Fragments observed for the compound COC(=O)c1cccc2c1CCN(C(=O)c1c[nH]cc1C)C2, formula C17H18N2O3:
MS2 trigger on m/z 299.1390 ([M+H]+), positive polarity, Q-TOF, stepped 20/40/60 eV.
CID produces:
80.0500 0.09 C5H6N+ / 91.0547 0.51 C7H7+ / 103.0546 0.10 C8H7+ / 108.0448 1.00 C6H6NO+ / 115.0546 0.72 C9H7+ / 116.0601 0.49 / 129.0702 0.14 C10H9+ / 130.0670 0.13 C9H8N+ / 131.0851 0.43 C10H11+ / 142.0655 0.12 C10H8N+ / 143.0494 0.29 C10H7O+ / 158.0610 0.05 C10H8NO+ / 175.0756 0.26 C11H11O2+ / 176.0735 0.09 / 186.0555 0.14 C11H8NO2+ / 192.1024 0.07 C11H14NO2+ / 218.0816 0.87 C12H12NO3+ / 224.1074 0.06 C15H14NO+ / 267.1131 0.23 C16H15N2O2+ / 299.1391 1.00 C17H19N2O3+
